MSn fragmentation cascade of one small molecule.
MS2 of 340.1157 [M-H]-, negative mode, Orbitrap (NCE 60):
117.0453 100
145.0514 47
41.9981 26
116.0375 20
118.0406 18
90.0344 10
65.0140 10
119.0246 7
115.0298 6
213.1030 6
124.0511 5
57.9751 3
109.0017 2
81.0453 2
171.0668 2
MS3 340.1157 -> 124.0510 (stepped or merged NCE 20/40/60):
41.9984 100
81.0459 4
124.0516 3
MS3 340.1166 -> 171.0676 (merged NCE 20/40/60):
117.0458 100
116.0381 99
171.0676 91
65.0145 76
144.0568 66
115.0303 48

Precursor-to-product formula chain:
C15H14N7O3- -(C10H8N4O2)-> C5H6N3O-
C15H14N7O3- -(C6H7N3O3)-> C9H7N4-
What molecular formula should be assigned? C15H15N7O3
Structure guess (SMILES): Cn1cc(C(=O)NCCn2cc(-c3ccc(C(=O)O)cn3)nn2)cn1
